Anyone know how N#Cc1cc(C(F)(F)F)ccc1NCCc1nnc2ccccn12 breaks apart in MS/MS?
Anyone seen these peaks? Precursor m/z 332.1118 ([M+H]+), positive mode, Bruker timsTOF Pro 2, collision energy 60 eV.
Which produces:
(93.045, 999)
(133.064, 526) = C7H7N3+
(94.053, 404)
(199.048, 350) = C9H6F3N2+
(146.072, 200) = C8H8N3+
(172.037, 186) = C8H5F3N+
(86.060, 142)
(67.042, 134)
(145.026, 126) = C7H4F3+
(97.011, 105)
(66.034, 89)
(175.037, 88)
